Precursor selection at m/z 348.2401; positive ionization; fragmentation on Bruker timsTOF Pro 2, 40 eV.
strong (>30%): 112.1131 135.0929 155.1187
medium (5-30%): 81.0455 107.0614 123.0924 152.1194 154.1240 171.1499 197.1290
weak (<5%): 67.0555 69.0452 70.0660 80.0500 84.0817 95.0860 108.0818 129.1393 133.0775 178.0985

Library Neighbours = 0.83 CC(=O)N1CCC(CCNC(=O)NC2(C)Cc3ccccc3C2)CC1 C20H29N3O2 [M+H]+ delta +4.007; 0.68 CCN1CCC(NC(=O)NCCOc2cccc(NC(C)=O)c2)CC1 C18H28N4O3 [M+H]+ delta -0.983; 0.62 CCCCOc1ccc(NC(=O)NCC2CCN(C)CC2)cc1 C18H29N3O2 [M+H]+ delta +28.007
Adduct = [M+H]+
Neutral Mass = 347.2321
Formula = C18H29N5O2
Groups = amide; urea; piperidine; pyrazole
Smiles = CC(=O)N1CCC(CCNC(=O)N2CCCCC2c2cn[nH]c2)CC1
